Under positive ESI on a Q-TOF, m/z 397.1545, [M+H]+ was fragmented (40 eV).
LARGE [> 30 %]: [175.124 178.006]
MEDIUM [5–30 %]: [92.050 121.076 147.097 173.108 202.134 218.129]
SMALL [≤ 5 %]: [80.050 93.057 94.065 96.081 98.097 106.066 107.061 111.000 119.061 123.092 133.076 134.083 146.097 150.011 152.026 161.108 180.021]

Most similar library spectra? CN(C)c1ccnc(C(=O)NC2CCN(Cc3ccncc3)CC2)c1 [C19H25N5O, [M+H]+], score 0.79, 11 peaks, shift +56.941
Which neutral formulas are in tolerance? C20H21ClN6O (+1.7 ppm), C10H27ClF2N8S2 (+3.9 ppm), C18H31ClFO2PS (+4.4 ppm), C22H27ClF2S (-4.5 ppm), C15H23F3N4O3S (+7.4 ppm); 137 CHNOPSFCl formulas within 10 ppm
Predicted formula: C20H21ClN6O
Formula, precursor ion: C20H22ClN6O+
How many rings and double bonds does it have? 13
Structure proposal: O=C(NC1CCN(Cc2ccncc2)CC1)c1cn(-c2cccc(Cl)c2)nn1
